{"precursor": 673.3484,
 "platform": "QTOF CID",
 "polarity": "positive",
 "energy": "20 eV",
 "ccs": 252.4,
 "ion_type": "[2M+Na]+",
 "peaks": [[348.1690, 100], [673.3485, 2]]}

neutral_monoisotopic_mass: 325.1790
Give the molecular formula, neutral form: C19H23N3O2
Parent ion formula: C38H46N6NaO4+
Which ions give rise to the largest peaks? 348.1690 C19H23N3NaO2+
